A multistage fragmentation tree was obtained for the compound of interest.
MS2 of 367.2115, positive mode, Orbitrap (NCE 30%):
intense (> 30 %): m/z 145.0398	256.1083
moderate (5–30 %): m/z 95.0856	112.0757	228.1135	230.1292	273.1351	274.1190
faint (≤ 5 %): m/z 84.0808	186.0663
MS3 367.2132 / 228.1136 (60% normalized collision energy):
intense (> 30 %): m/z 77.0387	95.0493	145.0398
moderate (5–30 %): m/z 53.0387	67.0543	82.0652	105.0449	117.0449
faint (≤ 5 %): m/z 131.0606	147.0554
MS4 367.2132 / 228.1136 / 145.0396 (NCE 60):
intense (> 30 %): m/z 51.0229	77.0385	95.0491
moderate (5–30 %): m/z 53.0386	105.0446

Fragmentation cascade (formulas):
C21H27N4O2+, minus C8H13NO gives C13H14N3O+, minus C5H9N gives C8H5N2O+
{"adduct": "[M+H]+", "formula": "C21H26N4O2", "smiles": "O=C(NCCC1=CCCC1)N1CCC(c2nc(-c3ccccc3)no2)CC1"}
